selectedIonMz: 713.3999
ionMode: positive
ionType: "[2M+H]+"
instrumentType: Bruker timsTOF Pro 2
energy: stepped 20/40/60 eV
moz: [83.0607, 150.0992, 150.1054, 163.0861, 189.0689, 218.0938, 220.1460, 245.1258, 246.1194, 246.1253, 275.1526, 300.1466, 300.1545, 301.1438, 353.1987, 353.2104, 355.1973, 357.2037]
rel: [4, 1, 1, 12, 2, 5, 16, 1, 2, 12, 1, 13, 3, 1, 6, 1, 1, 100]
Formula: C18H24N6O2
Precursor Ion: C36H49N12O4+
Smiles: Cc1c(NC(=O)C2CCC(=O)N(C3CC3)C2c2nccn2C)cnn1C
